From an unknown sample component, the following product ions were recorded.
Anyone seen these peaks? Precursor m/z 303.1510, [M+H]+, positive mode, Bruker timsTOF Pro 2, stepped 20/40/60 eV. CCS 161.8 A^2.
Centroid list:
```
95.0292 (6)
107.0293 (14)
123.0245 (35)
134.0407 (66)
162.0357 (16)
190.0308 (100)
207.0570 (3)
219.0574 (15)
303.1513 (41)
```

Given [M+H]+, one obtains M = 303.1510 - 1.0073 = 302.1437 Da.
Candidate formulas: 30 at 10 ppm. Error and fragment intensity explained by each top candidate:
C10H19FN8S -0.1 ppm, 80%
C17H19FN2O2 +2.2 ppm, 100%
C9H18N8O4 -4.6 ppm, 78%
C10H16F2N8O +7.3 ppm, 94%
Selected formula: C17H19FN2O2 (error +2.2 ppm, RDBE 9).
Sub-formulas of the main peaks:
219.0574 C11H8FN2O2+, loss of C6H12
207.0570 C10H8FN2O2+, loss of C7H12
190.0308 C10H5FNO2+, loss of C7H15N
162.0357 C9H5FNO+, loss of C8H15NO
134.0407 C8H5FN+, loss of C9H15NO2
95.0292 C6H4F+, loss of C11H16N2O2
Output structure CC1CN(C(=O)c2ncoc2-c2ccccc2F)C(C)C1C, formula C17H19FN2O2.
